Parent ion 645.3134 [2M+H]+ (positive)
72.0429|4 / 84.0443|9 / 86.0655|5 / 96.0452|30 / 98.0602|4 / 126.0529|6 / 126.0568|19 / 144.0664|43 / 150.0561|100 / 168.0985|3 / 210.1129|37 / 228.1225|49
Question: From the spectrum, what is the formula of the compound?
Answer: C16H22N2O5
Question: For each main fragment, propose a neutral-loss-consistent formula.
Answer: 228.1225 C11H18NO4+, 210.1129 C11H16NO3+, 150.0561 C8H8NO2+, 144.0664 C6H10NO3+, 126.0568 C6H8NO2+, 98.0602 C5H8NO+, 96.0452 C5H6NO+, 84.0443 C4H6NO+
Question: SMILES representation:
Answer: O=C(O)CCN(C(=O)CCn1ccccc1=O)C1CCOCC1
Question: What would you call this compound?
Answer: 3-[N-(oxan-4-yl)-3-(2-oxo-1,2-dihydropyridin-1-yl)propanamido]propanoic acid
Question: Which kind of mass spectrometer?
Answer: Bruker timsTOF Pro 2
Question: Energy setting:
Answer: 60 eV
Question: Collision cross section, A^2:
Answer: 243.1
